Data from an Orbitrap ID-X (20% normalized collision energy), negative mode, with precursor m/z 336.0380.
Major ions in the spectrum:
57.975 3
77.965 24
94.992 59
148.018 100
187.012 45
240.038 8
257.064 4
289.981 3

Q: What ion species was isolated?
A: [M-H]-
Q: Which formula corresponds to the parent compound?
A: C8H15N7O2S3
Q: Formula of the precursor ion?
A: C8H14N7O2S3-
Q: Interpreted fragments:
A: 187.012 C5H7N4S2-; 148.018 C3H6N3O2S-; 77.965 NO2S-
Q: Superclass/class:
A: Azoles / Thiazoles
Q: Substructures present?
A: sulfonamide, guanidine, thioether, thiazole
Q: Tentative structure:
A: NC(N)=Nc1nc(CSCCC(N)=NS(N)(=O)=O)cs1
Q: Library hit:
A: famotidine
